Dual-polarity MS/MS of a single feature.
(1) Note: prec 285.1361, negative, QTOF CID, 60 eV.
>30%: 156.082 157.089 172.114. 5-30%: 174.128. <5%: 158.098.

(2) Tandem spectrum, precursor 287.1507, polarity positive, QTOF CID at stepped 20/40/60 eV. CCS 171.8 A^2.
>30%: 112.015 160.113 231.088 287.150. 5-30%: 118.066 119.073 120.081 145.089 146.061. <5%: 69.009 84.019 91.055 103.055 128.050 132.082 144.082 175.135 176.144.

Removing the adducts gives 286.1434 from 285.1361 as [M-H]-, 286.1434 from 287.1507 as [M+H]+.
1. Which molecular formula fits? C15H18N4O2
2. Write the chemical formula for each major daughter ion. from the [M-H]- precursor, 174.128 C12H16N-, 172.114 C12H14N-, 157.089 C11H11N-, 156.082 C11H10N-
3. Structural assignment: c1c(C(C)(C)C)ccc2c1CCN2C(=O)c1nc(=O)[nH][nH]1
